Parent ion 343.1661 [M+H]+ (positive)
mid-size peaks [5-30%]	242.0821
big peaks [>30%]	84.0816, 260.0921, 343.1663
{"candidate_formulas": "C19H22N2O4 (+2.5 ppm), C13H24F2N2O6 (-4.1 ppm), C16H26ClF3O2 (+4.3 ppm); 56 CHNOPSFCl formulas within 10 ppm", "formula": "C19H22N2O4", "precursor_ion": "C19H23N2O4+", "fragments": "260.0921 C14H14NO4+; 242.0821 C14H12NO3+; 84.0816 C5H10N+", "smiles": "Cc1cc(C)c(C(=O)Nc2cccc(C(=O)OC3CCNCC3)c2)o1", "instrument": "Bruker timsTOF Pro 2", "collision_energy": "20 eV", "ccs": "184.2"}
